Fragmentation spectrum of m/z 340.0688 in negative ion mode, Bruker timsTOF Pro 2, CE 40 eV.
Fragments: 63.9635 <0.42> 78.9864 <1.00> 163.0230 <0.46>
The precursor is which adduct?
[M-H]-
Anyone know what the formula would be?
C15H19NO4S2
Precursor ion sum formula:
C15H18NO4S2-
Product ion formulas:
163.0230 C9H7OS-, 78.9864 CH3O2S-, 63.9635 O2S-
Q: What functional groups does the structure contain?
amide; sulfone; furan; thiophene
What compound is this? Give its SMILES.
Cc1ccc(-c2ccc(C(=O)NCC(C)(C)S(C)(=O)=O)s2)o1
